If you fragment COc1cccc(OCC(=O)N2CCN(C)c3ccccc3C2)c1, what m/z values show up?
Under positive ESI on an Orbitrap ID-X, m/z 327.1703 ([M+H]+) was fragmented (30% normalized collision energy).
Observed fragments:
strong (>30%): 208.0968 146.0964
medium (5-30%): 327.1701 161.1073 158.0964 137.0597 132.0808 131.0730 85.0522
weak (<5%): 220.0970 203.1180 162.1151 162.0913
